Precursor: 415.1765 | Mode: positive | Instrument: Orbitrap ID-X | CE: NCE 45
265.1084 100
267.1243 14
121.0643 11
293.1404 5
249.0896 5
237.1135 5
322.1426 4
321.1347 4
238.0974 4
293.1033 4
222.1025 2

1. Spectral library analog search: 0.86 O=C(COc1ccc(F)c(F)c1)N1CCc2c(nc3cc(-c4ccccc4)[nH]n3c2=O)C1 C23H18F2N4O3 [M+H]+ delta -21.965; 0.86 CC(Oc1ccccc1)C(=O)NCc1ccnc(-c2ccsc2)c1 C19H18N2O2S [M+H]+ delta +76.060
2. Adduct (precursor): [M+H]+
3. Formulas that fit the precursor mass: C24H22N4O3 (+0.1 ppm), C10H24F5N8O2P (+3.0 ppm), C17H19FN10O2 (+3.8 ppm), C21H28F2O4S (+3.8 ppm), C17H27FN6OS2 (+4.9 ppm); 75 CHNOPSFCl formulas within 5 ppm
4. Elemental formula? C24H22N4O3
5. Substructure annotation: amide; benzene ring; pyrazole; pyrimidine
6. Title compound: 6-(2-phenoxypropanoyl)-2-phenyl-5,6,7,8-tetrahydropyrazolo[1,5-a]pyrido[3,4-d]pyrimidin-9(1H)-one
7. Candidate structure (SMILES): c1(OC(C)C(=O)N2CCc3c(nc4cc(-c5ccccc5)[nH]n4c3=O)C2)ccccc1
